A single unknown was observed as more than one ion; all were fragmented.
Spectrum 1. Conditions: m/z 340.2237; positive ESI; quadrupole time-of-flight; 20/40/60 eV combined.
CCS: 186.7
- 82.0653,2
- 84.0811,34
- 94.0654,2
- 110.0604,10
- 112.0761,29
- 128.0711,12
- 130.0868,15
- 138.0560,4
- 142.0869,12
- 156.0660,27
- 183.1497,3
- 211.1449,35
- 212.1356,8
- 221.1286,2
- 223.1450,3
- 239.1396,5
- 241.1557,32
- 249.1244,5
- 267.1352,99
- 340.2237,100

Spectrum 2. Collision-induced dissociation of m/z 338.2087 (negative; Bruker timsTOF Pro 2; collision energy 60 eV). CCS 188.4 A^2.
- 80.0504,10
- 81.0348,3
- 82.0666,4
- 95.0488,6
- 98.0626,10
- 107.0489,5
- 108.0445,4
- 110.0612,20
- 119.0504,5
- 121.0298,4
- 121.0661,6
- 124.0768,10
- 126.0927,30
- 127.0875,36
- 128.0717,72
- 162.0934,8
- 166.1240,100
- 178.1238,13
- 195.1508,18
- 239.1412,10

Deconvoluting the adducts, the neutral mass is 339.2164 from 340.2237 as [M+H]+, 339.2160 from 338.2087 as [M-H]-.
- Which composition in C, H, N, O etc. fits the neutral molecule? C17H29N3O4
- Which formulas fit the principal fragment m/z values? from the [M-H]- precursor, 166.1240 C10H16NO-, 128.0717 C6H10NO2-, 127.0875 C6H11N2O-, 126.0927 C7H12NO-, 110.0612 C6H8NO-
- Structural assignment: CC(C)CNC(=O)N1CCCC(C(=O)N2CCC(C(=O)O)CC2)C1
